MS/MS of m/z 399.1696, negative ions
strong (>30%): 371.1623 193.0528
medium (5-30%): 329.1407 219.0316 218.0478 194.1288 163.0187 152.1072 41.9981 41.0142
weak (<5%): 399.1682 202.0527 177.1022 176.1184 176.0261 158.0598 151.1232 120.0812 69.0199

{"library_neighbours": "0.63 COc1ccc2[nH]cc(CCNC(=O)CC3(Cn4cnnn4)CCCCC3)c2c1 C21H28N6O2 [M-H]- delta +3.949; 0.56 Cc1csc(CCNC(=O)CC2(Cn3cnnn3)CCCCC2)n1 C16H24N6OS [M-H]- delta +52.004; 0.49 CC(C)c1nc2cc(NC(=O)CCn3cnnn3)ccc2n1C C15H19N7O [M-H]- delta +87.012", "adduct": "[M-H]-", "neutral_mass": "400.1778", "candidate_formulas": "C19H29ClN2O5 (+0.9 ppm), C20H25ClN6O (-2.4 ppm), C13H21F5N8O (+2.6 ppm), C21H28N4S2 (+3.3 ppm); 54 CHNOPSFCl formulas within 5 ppm", "formula": "C20H25ClN6O", "fragments": "152.1072 C9H14NO-; 41.9981 CNO-", "groups": "amide, benzene ring, indole, aryl chloride", "smiles": "O=C(CC1(Cn2cnnn2)CCCCC1)NCCc1c[nH]c2ccc(Cl)cc12", "instrument": "Orbitrap ID-X, MSn scans merged into one pseudo-MS2", "collision_energy": "NCE 20/30/40/60 merged"}
